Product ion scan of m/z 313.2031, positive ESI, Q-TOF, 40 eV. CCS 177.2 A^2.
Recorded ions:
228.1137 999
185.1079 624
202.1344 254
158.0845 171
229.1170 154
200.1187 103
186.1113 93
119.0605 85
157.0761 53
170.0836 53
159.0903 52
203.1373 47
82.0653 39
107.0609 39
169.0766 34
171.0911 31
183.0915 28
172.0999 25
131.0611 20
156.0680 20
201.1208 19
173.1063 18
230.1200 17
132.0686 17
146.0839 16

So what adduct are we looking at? [M+H]+. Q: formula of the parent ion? C18H25N4O+. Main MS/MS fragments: 228.1137 C13H14N3O+, 202.1344 C12H16N3+, 185.1079 C12H13N2+. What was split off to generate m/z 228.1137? C5H11N. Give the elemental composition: C18H24N4O. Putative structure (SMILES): c1cccc2nc(C3CCN(C(=O)NCC4CCC4)CC3)[nH]c12.
